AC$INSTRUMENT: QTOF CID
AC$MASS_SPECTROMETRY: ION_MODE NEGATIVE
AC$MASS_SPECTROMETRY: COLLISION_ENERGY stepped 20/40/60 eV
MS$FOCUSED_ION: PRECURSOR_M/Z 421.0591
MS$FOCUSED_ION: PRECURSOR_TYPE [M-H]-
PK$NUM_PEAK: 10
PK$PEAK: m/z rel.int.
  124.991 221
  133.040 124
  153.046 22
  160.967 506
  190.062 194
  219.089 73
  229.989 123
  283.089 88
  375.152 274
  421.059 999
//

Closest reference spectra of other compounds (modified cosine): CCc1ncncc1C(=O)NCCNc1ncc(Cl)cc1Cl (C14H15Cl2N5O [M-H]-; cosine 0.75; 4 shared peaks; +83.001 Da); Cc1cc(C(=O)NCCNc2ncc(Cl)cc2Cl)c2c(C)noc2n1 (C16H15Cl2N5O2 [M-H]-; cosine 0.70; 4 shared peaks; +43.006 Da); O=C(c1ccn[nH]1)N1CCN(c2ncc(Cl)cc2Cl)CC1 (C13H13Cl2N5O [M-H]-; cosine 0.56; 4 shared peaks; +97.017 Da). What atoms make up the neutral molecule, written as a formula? C17H16Cl2N6O3. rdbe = 12. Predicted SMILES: Cn1c(=O)c2ccc(C(=O)NCCNc3ncc(Cl)cc3Cl)nc2n(C)c1=O.
